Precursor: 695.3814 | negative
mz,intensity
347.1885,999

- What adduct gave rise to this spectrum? [2M-H]-
- Enter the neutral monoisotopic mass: 348.1950
- Top-ranked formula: C21H24N4O
- What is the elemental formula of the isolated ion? C42H47N8O2-
- Main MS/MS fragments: 347.1885 C21H23N4O-
- Instrument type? Bruker timsTOF Pro 2
- Which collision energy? 20 eV
- Collision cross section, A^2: 252.6
